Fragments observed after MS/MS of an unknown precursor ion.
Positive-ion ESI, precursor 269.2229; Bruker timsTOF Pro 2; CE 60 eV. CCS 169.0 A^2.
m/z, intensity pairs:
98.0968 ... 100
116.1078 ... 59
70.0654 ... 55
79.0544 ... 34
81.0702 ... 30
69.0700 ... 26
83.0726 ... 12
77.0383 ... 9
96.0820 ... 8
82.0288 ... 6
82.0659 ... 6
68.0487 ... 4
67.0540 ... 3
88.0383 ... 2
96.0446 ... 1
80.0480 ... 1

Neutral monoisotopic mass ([M+H]+): 269.2229 - 1.0073 = 268.2156 Da
At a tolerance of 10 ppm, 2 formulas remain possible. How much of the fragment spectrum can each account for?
C15H28N2O2 +2.0 ppm, 97%
C8H25FN8O +7.8 ppm, 17%
Given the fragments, C15H28N2O2 is the most plausible formula (+2.0 ppm; RDBE 3).
Which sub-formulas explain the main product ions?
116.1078 C6H14NO+, loss of C9H15NO
98.0968 C6H12N+, loss of C9H17NO2
83.0726 C5H9N+, loss of C10H20NO2
81.0702 C6H9+, loss of C9H20N2O2
79.0544 C6H7+, loss of C9H22N2O2
70.0654 C4H8N+, loss of C11H21NO2
69.0700 C5H9+, loss of C10H20N2O2
Result: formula C15H28N2O2, SMILES O=C(NC1CCCCCCC1)N1CCCC(CO)C1
